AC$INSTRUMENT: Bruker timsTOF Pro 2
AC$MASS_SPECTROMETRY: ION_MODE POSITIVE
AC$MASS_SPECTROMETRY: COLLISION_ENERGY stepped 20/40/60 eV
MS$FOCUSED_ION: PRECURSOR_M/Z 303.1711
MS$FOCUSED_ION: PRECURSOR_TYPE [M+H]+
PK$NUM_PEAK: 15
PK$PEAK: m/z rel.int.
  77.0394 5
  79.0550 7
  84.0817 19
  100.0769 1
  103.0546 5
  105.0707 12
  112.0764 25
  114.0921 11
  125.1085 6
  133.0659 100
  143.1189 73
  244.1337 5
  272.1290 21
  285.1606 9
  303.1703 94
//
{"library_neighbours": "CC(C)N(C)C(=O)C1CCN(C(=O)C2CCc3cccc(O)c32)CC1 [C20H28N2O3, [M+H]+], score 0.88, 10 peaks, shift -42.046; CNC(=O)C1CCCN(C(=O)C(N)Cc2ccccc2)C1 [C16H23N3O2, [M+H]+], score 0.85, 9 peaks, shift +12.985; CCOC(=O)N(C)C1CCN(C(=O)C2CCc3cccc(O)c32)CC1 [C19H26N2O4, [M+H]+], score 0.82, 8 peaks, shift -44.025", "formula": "C17H22N2O3", "fragments": "285.1606 C17H21N2O2+, 272.1290 C16H18NO3+, 143.1189 C7H15N2O+, 133.0659 C9H9O+, 114.0921 C6H12NO+, 112.0764 C6H10NO+, 105.0707 C8H9+, 84.0817 C5H10N+", "neutral_losses": "H2O (water) to 285.1606; CH5N (methylamine) to 272.1290", "rdbe": "8", "smiles": "CNC(=O)C1CCCN(C(=O)Cc2ccc3c(c2)CCO3)C1"}
